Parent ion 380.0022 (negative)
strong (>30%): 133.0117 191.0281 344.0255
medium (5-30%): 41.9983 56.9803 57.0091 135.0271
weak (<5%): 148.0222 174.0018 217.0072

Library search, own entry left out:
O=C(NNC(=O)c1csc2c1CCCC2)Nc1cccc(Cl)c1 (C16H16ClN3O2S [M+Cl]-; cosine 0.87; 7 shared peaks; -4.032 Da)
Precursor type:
[M+Cl]-
Identify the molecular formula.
C16H12ClN3O2S
Which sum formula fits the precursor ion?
C16H12Cl2N3O2S-
Please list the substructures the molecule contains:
amide; urea; benzene ring; thiophene; aryl chloride
Report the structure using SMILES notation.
O=C(NNC(=O)c1csc2ccccc12)Nc1cccc(Cl)c1
Compound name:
2-(1-benzothien-3-ylcarbonyl)-N-(3-chlorophenyl)hydrazinecarboxamide
MS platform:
Orbitrap ID-X, MSn scans merged into one pseudo-MS2
Which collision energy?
stepped or merged NCE 15/20/40/60
